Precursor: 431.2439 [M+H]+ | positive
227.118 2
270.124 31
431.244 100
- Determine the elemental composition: C26H30N4O2
- Known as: 1-[6-(3,5-dimethylphenoxy)pyrimidin-4-yl]-N-(2-phenylethyl)piperidine-4-carboxamide
- Top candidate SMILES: Cc1cc(C)cc(Oc2cc(N3CCC(C(=O)NCCc4ccccc4)CC3)ncn2)c1
- MS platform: Orbitrap ID-X
- CE: NCE 20
